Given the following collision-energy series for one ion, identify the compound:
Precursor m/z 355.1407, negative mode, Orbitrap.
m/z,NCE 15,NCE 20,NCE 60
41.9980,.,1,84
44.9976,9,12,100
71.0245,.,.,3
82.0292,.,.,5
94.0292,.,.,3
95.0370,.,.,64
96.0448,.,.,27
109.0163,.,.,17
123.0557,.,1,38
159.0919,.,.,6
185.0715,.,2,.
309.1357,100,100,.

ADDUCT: [M+HCOO]-
FORMULA: C17H18N4O2
SMILES: Cc1ccc(=O)n(CC(=O)NCCc2c[nH]c3ccccc23)n1
